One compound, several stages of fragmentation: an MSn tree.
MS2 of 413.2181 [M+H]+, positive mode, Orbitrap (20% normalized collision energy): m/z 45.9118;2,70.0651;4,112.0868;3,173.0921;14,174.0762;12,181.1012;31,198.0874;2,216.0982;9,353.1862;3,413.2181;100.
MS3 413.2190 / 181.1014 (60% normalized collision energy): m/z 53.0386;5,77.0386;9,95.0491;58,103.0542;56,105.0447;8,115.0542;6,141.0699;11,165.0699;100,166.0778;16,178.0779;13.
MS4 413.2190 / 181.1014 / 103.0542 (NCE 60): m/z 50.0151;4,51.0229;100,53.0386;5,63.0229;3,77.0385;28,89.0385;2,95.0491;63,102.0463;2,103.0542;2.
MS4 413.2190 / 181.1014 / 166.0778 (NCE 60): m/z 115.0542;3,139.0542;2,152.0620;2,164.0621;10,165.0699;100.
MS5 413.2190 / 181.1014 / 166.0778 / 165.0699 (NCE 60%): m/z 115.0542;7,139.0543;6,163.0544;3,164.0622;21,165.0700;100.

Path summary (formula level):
C22H29N4O4+, minus C8H16N4O4 gives C14H13+, minus C6H6 gives C8H7+
C22H29N4O4+, minus C8H16N4O4 gives C14H13+, minus CH3 gives C13H10+, minus H gives C13H9+
Question: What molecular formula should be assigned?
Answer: C22H28N4O4
Question: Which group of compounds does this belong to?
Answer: Benzenoids > Benzene and substituted derivatives > Diphenylmethanes
Question: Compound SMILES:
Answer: NC(N)=NCCCC(NC(=O)COCC(c1ccccc1)c1ccccc1)C(=O)O
